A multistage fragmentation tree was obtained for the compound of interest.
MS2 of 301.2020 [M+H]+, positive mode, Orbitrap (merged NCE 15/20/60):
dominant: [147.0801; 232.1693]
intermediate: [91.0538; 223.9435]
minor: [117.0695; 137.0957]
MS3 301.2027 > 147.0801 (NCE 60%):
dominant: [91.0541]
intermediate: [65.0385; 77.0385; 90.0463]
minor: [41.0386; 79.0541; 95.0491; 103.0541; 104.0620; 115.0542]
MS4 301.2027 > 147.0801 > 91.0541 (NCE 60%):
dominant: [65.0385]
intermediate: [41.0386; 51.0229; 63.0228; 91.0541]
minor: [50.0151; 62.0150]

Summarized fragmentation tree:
C17H25N4O+ -(C7H14N4)-> C10H11O+ -(C3H4O)-> C7H7+
Best-fit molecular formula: C17H24N4O. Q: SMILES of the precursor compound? CCCc1ccc(C(=O)NC(Cn2ccnn2)C(C)C)cc1.
